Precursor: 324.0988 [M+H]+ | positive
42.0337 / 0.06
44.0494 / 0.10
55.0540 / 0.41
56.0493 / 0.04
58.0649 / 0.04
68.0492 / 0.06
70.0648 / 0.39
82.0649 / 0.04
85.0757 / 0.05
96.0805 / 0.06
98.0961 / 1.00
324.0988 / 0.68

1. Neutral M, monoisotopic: 323.0915
2. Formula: C12H16F3N3O2S
3. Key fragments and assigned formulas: 98.0961 C6H12N+; 96.0805 C6H10N+; 85.0757 C4H9N2+; 70.0648 C4H8N+; 68.0492 C4H6N+; 55.0540 C4H7+; 44.0494 C2H6N+; 42.0337 C2H4N+
4. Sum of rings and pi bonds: 5
5. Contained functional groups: tertiary amine, sulfonamide, pyridine, piperidine, trifluoromethyl
6. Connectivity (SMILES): CN1CCC(NS(=O)(=O)c2cccnc2C(F)(F)F)CC1
7. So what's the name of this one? N-(1-methylpiperidin-4-yl)-2-(trifluoromethyl)pyridine-3-sulfonamide
8. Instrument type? Orbitrap ID-X
9. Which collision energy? merged NCE 20/30/45/60
